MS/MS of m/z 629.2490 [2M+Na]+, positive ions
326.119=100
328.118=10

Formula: C17H21NO2S
Precursor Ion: C34H42N2NaO4S2+
Fragments: 326.119 C17H21NNaO2S+
Rdbe: 8
Instrument: Bruker timsTOF Pro 2
Collision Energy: 20/40/60 eV combined
Ccs: 247.3
